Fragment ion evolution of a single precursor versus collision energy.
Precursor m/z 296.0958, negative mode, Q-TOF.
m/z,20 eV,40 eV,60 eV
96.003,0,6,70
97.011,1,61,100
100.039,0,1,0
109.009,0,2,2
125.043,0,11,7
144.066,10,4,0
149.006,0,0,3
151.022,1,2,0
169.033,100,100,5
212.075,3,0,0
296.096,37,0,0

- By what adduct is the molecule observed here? [M-H]-
- Fragment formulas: 144.066 C6H10NO3-; 125.043 C7H9S-; 97.011 C5H5S-; 96.003 C5H4S-
- Molecular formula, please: C14H19NO4S
- Molecular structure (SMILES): O=C(CCCc1cccs1)N1CCOC(CC(=O)O)C1
